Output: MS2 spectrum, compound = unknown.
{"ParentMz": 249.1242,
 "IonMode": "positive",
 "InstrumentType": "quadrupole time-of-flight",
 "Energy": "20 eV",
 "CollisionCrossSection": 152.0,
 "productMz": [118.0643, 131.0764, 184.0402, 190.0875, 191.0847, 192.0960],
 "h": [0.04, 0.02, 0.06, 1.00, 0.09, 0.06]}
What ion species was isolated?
[M+H]+
Provide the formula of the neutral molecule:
C13H16N2O3
Compound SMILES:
CC(=O)NC(C)c1cccc(N2CCOC2=O)c1
Name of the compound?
N-{1-[3-(2-oxo-1,3-oxazolidin-3-yl)phenyl]ethyl}acetamide
